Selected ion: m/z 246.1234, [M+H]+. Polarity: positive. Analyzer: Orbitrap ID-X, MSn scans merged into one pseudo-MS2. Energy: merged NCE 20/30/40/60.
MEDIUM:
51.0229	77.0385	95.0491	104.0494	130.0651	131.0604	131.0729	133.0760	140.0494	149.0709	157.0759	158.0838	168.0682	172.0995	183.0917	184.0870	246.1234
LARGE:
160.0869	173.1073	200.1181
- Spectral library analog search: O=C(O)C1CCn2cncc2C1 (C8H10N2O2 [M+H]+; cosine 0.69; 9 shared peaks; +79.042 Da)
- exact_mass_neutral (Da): 245.1164
- Molecular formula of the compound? C13H15N3O2
- Fragment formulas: 200.1181 C12H14N3+; 184.0870 C11H10N3+; 183.0917 C12H11N2+; 172.0995 C11H12N2+; 168.0682 C11H8N2+; 160.0869 C9H10N3+; 158.0838 C10H10N2+; 131.0604 C8H7N2+
- What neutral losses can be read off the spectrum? CH2O2 (formic acid (or H2O + CO)) to 200.1181
- Give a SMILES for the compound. Cc1cc(C)c2c(C3CC3)nn(CC(=O)O)c2n1
